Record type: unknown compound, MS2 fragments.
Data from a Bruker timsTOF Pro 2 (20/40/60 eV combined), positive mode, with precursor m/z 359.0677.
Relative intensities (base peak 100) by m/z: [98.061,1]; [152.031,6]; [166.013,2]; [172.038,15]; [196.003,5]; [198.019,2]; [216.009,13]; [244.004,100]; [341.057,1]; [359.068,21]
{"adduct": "[M+H]+", "precursor_ion": "C15H14F3N2O3S+", "formula": "C15H13F3N2O3S", "rdbe": "9", "groups": "carboxylic acid; amide; pyridine; pyrrolidine; thiophene; trifluoromethyl", "smiles": "Cc1c(C(=O)N2CCC(C(=O)O)C2)sc2nc(C(F)(F)F)ccc12"}
